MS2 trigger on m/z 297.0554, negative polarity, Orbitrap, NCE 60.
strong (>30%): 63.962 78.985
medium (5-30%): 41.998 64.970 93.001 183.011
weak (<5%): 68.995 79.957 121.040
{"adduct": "[M-H]-", "neutral_mass": "298.0623", "precursor_ion": "C12H13N2O5S-", "fragments": "93.001 C2H5O2S-; 78.985 CH3O2S-; 64.970 HO2S-; 63.962 O2S-; 41.998 CNO-", "diagnostic_ions": "41.998 = cyanate", "formula": "C12H14N2O5S", "rdbe": "7", "groups": "carboxylic acid, amide, sulfone, pyridine", "smiles": "O=C(NC1CCCS(=O)(=O)C1)c1ccc(C(=O)O)nc1", "name": "5-[(1,1-dioxo-1lambda6-thian-3-yl)carbamoyl]pyridine-2-carboxylic acid"}
